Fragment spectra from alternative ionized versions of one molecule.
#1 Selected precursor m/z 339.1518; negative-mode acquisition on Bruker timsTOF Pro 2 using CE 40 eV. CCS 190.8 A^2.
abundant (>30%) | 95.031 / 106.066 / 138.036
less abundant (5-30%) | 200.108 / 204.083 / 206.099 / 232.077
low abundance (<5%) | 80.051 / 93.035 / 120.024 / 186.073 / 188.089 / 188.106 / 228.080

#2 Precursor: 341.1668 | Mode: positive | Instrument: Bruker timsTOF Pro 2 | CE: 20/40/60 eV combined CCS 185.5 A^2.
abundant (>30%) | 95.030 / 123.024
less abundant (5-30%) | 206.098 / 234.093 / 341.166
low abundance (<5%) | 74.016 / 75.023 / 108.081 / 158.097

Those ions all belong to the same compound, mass 340.1591 from 339.1518 as [M-H]-; 340.1595 from 341.1668 as [M+H]+.
Question: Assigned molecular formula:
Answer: C20H21FN2O2
Question: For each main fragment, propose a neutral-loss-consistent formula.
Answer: from the [M+H]+ precursor, 234.093 C13H13FNO2+, 206.098 C12H13FNO+, 123.024 C7H4FO+, 95.030 C6H4F+, 75.023 C6H3+
Question: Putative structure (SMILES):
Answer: Cc1cccc(NC(=O)C2CCN(C(=O)c3ccc(F)cc3)CC2)c1
Question: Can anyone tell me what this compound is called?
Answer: 1-(4-fluorobenzoyl)-N-(3-methylphenyl)piperidine-4-carboxamide
